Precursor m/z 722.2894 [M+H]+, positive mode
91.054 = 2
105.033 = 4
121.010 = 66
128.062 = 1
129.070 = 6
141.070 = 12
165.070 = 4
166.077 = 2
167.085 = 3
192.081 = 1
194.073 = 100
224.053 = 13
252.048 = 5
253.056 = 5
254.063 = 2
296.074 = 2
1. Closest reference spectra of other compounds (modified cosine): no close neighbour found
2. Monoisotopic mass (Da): 721.2822
3. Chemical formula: C41H43N3O7S
4. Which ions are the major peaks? 253.056 C15H11NOS+, 252.048 C15H10NOS+, 224.053 C14H10NS+, 194.073 C14H10O+, 141.070 C11H9+, 129.070 C10H9+, 105.033 C7H5O+
5. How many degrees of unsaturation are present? 22
6. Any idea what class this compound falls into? Organoheterocyclic compounds > Azoles > Oxazoles
7. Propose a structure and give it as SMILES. C(CCCCC(=O)Nc1ccc(C2OC(CSc3nc(-c4ccccc4)c(-c4ccccc4)o3)CC(c3ccc(CO)cc3)O2)cc1)CC(=O)NO
8. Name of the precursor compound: Tubacin
9. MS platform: Orbitrap ID-X
10. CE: 60% (normalized)
